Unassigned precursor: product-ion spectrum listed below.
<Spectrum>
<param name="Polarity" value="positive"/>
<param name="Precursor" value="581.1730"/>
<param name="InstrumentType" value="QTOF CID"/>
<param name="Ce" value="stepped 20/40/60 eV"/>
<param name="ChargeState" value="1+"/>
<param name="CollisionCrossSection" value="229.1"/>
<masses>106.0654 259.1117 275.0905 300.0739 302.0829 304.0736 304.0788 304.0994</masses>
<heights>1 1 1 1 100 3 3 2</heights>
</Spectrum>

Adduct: [2M+Na]+
Formula: C14H17NO3S
Groups: carboxylic acid, amide, piperidine, thiophene
Smiles: Cc1cscc1C(=O)N1CC2CCC1C(C(=O)O)C2
